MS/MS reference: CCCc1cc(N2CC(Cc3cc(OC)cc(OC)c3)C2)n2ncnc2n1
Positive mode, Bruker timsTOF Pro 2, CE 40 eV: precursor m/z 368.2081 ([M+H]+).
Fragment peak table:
191.1075:100[C12H15O2+] 176.0842:38 160.0891:34 178.1098:23[C8H12N5+] 190.1094:21[C9H12N5+] 161.0619:13[C10H9O2+] 159.0811:12[C11H11O+] 121.0657:11[C8H9O+] 137.0605:7[C8H9O2+] 145.0655:6[C10H9O+] 368.2088:6[C20H26N5O2+] 175.0761:5[C11H11O2+] 151.0761:4[C9H11O2+] 189.0924:4[C12H13O2+] 144.0580:4[C8H6N3+]
Ion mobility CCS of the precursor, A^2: 181.8
